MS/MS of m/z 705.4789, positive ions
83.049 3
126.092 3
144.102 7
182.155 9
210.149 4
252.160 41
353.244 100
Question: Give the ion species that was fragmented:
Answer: [2M+H]+
Question: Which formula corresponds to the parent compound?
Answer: C19H32N2O4
Question: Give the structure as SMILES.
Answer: C1COC2(CCOC2)CN1C(=O)C1CCC(NC(=O)C(C)(C)C)CC1
Question: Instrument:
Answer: Bruker timsTOF Pro 2
Question: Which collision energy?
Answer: stepped 20/40/60 eV
Question: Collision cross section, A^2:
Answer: 277.9
